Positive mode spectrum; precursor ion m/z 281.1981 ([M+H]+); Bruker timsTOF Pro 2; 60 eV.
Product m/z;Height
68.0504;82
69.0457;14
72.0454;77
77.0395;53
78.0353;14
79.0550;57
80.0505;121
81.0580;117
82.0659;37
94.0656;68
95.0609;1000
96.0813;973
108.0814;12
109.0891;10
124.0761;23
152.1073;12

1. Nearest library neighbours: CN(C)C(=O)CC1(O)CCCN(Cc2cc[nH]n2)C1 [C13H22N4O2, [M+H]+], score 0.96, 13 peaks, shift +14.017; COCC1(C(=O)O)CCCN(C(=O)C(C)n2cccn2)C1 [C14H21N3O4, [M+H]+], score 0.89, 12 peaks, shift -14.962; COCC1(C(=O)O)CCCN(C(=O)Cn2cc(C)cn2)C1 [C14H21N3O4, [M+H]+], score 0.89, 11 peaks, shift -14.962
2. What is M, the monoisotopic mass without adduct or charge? 280.1899
3. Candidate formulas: C11H25FN4O3 (-0.9 ppm), C12H29N2O3P (-2.7 ppm), C14H24N4O2 (+3.2 ppm), C9H25ClN8 (+6.3 ppm), C9H22F2N8 (-9.7 ppm); 8 CHNOPSFCl formulas within 10 ppm
4. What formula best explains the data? C14H24N4O2
5. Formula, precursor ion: C14H25N4O2+
6. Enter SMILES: Cc1c[nH]nc1CN1CCCC(O)(CC(=O)N(C)C)C1
